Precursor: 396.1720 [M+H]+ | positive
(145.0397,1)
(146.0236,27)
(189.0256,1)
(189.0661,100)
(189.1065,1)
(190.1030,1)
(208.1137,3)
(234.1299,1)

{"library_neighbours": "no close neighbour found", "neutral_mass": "395.1645", "candidate_formulas": "C22H22FN3O3 (+0.5 ppm), C11H27F2N5O6S (-0.7 ppm), C13H25N5O9 (-1.3 ppm), C17H22F5N3O2 (+3.8 ppm); 50 CHNOPSFCl formulas within 5 ppm", "formula": "C22H22FN3O3", "fragments": "208.1137 C12H15FNO+; 189.0661 C10H9N2O2+; 146.0236 C8H4NO2+", "class": "Organic oxygen compounds > Organooxygen compounds > Carbonyl compounds", "smiles": "C1CC(C(=O)c2ccc(F)cc2)CCN1CCn1c(=O)[nH]c2ccccc2c1=O", "name": "Ketanserin", "instrument": "Orbitrap ID-X", "collision_energy": "NCE 45"}
